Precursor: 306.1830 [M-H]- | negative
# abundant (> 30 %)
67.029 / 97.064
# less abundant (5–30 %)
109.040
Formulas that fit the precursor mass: C13H26FN3O4 (-1.5 ppm), C16H25N3O3 (+2.2 ppm), C14H22FN7 (-5.8 ppm), C16H28ClF2N (+8.0 ppm), C13H29N3O3S (-8.7 ppm); 14 CHNOPSFCl formulas within 10 ppm
What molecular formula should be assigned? C16H25N3O3
SMILES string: CC1CCN(C(=O)CC(C)(C)CC(=O)O)CC1n1ccnc1
What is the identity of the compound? 5-[3-(1H-imidazol-1-yl)-4-methylpiperidin-1-yl]-3,3-dimethyl-5-oxopentanoic acid
Instrument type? Bruker timsTOF Pro 2
CE: 60 eV
Collision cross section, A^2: 193.2
